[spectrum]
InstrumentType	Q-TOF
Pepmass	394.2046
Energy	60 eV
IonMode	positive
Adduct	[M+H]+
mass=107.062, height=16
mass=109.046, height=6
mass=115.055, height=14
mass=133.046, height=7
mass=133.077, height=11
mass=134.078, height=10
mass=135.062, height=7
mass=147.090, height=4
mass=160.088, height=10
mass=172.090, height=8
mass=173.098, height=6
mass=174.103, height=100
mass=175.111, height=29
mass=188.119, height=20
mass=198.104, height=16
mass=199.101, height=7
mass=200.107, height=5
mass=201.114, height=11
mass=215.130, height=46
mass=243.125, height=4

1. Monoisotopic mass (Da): 393.1965
2. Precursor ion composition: C22H25FN5O+
3. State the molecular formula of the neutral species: C22H24FN5O
4. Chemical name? 2-[1-(4,6-dimethylpyrimidin-2-yl)-3,5-dimethyl-1H-pyrazol-4-yl]-N-[1-(2-fluorophenyl)cyclopropyl]acetamide
5. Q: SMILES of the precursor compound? Cc1cc(C)nc(-n2nc(C)c(CC(=O)NC3(c4ccccc4F)CC3)c2C)n1
